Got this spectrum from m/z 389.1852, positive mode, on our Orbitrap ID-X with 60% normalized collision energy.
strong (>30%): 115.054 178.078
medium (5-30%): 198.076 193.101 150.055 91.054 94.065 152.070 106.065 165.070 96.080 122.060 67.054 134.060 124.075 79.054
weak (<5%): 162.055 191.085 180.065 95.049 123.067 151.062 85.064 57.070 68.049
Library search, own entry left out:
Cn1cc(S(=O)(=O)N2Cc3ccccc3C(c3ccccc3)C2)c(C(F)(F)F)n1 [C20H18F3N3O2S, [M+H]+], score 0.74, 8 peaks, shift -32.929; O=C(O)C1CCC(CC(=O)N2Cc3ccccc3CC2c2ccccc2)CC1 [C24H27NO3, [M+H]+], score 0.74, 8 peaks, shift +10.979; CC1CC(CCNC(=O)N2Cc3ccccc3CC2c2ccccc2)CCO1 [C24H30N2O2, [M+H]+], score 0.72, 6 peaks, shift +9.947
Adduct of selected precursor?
[M+H]+
Neutral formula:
C24H24N2O3
Note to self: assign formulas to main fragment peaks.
193.101 C15H13+; 178.078 C14H10+; 152.070 C8H10NO2+; 150.055 C8H8NO2+; 115.054 C9H7+; 106.065 C7H8N+; 94.065 C6H8N+; 91.054 C7H7+
What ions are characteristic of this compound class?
91.054 = benzyl/tropylium
Compound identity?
2-[2-(oxan-4-yl)-1,3-oxazole-4-carbonyl]-4-phenyl-1,2,3,4-tetrahydroisoquinoline
What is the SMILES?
O=C(c1coc(C2CCOCC2)n1)N1Cc2ccccc2C(c2ccccc2)C1
